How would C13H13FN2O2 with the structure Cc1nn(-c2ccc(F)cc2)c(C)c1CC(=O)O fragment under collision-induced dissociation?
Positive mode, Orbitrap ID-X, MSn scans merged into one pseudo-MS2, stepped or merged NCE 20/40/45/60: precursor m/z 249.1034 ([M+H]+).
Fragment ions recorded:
115.0542 52
133.0448 23
146.0400 29
148.0555 19
161.0635 44
162.0713 100
203.0978 68
249.1031 39
